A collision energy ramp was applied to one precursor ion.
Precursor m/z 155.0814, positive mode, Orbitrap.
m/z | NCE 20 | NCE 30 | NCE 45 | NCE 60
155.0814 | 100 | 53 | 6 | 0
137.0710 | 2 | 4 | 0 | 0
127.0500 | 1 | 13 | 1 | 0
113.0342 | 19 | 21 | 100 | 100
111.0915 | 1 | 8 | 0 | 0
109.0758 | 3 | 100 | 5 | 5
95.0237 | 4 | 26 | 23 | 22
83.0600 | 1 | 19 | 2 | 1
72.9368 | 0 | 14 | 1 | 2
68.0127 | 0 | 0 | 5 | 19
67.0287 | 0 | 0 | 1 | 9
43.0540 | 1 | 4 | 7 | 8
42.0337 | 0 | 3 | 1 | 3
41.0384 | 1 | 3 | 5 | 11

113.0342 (C4H5N2O2+) becomes the base peak at high energy, while 155.0814 (C7H11N2O2+) holds that role at low energy.
{"adduct": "[M+H]+", "formula": "C7H10N2O2", "smiles": "CC(C)n1cnc(C(=O)O)c1", "name": "1-isopropyl-1H-imidazole-4-carboxylic acid"}
